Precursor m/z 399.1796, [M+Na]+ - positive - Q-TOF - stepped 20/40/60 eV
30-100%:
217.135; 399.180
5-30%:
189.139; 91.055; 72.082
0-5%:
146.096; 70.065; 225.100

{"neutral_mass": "376.1899", "formula": "C22H24N4O2", "precursor_ion": "C22H24N4NaO2+", "fragments": "217.135 C13H17N2O+, 189.139 C12H17N2+, 91.055 C7H7+, 72.082 C4H10N+", "diagnostic_ions": "91.055 = benzyl/tropylium", "groups": "lactam; tertiary amine; benzene ring", "smiles": "Cc1ccccc1-c1nc(CN(C)C2CCN(Cc3ccccc3)C2=O)no1", "name": "1-benzyl-3-[methyl({[5-(2-methylphenyl)-1,2,4-oxadiazol-3-yl]methyl})amino]pyrrolidin-2-one"}
